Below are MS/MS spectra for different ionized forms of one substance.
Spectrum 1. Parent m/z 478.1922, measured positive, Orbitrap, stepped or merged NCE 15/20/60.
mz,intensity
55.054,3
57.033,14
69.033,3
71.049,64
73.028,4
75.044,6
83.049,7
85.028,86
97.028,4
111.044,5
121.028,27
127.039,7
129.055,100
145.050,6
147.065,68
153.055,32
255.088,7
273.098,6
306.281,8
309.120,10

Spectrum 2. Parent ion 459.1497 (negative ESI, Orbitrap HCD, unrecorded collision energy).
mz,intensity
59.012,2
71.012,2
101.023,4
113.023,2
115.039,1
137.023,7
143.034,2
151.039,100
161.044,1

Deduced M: 460.1584 from 478.1922 as [M+NH4]+, 460.1570 from 459.1497 as [M-H]-.
{"formula": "C20H28O12", "fragments": "from the [M+NH4]+ precursor, 153.055 C8H9O3+; 147.065 C6H11O4+; 129.055 C6H9O3+; 85.028 C4H5O2+; 71.049 C4H7O+", "class": "Carbohydrates and carbohydrate conjugates", "smiles": "COC(=O)c1ccccc1OC1OC(CO)C(O)C(O)C1OC1OC(C)C(O)C(O)C1O"}
